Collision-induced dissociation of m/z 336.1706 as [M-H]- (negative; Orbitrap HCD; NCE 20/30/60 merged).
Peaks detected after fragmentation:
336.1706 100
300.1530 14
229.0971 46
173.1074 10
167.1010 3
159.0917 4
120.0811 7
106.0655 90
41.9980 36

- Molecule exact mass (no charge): 337.1790
- Formulas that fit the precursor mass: C13H28FN5S2 (+2.6 ppm), C20H23N3O2 (-3.4 ppm), C12H25ClFN7O (-4.3 ppm); 15 CHNOPSFCl formulas within 5 ppm
- Candidate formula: C20H23N3O2
- Name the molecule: 3-[1-(3,4-DIMETHYLPHENYL)-2-OXOPYRROLIDIN-3-YL]-1-(2-METHYLPHENYL)UREA
- Which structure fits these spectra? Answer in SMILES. Cc1ccc(N2CCC(NC(=O)Nc3ccccc3C)C2=O)cc1C
